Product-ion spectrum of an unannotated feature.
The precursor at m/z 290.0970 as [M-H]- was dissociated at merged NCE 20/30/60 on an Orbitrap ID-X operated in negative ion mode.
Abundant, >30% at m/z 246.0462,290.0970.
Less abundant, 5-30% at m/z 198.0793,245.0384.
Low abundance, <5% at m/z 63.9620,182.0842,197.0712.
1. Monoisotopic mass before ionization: 291.1041
2. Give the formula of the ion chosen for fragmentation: C14H16N3O2S-
3. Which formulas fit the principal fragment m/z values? 246.0462 C12H10N2O2S-; 245.0384 C12H9N2O2S-; 182.0842 C12H10N2-
4. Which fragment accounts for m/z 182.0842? C12H10N2-
5. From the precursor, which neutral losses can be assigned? C2H7N (dimethylamine or ethylamine) to 245.0384
6. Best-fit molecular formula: C14H17N3O2S
7. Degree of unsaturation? 8
8. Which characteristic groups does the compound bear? aniline nitrogen; sulfonamide; benzene ring; pyridine
9. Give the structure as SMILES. CN(C)S(=O)(=O)c1ccc(NCc2ccccc2)nc1
